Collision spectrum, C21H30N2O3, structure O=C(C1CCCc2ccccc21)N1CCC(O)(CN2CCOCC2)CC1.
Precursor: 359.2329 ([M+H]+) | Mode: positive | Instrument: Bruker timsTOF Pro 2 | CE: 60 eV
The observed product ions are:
91.0544 43 C7H7+ | 96.0808 20 C6H10N+ | 98.0968 8 C6H12N+ | 114.0914 7 C6H12NO+ | 116.0622 11 C9H8+ | 129.0699 8 C10H9+ | 131.0861 100 C10H11+
Collision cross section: 187.0
